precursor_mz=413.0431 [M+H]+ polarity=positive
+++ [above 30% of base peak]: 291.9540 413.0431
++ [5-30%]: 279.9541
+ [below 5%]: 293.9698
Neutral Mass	412.0357
Formula	C19H17BrN4S
Groups	secondary amine, benzene ring, thiazole, aryl bromide
Smiles	Brc1ccc(-c2nnc3sc(CNCCc4ccccc4)cn23)cc1
Instrument	Orbitrap ID-X
Collision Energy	NCE 20
